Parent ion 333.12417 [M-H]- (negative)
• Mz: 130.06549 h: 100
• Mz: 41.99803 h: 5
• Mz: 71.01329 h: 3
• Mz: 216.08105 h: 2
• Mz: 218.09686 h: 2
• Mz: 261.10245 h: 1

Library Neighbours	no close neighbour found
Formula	C20H18N2O3
Precursor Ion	C20H17N2O3-
Fragments	41.99803 CNO-
Diagnostic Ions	41.99803 = cyanate
Groups	carboxylic acid, lactam, benzene ring, indole
Smiles	Cc1[nH]c2ccccc2c1C1c2ccccc2C(=O)N1CCC(=O)O
Name	3-[1-(2-methyl-1H-indol-3-yl)-3-oxo-1,3-dihydro-2H-isoindol-2-yl]propanoic acid
Instrument	Orbitrap ID-X
Collision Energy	NCE 60
